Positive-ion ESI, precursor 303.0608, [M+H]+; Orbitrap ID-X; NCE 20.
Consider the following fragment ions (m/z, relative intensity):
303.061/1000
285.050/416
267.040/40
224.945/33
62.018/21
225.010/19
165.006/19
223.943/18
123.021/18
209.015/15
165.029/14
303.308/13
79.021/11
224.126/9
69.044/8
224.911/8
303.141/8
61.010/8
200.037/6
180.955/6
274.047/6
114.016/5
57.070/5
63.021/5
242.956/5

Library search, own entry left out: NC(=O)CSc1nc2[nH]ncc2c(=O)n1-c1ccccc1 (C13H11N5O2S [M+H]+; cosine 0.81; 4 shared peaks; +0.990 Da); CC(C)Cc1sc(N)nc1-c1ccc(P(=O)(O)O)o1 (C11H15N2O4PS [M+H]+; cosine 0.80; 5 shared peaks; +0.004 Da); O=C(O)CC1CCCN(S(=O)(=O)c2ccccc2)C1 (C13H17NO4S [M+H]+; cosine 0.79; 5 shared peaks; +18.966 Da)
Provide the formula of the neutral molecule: C14H10N2O6
So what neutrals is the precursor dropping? H2O (water) to 285.050, H4O2 (two waters) to 267.040
Identify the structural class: Azobenzenes
Annotated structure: O=C(O)c1cc(N=Nc2ccc(O)c(C(=O)O)c2)ccc1O
Structure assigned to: Olsalazine
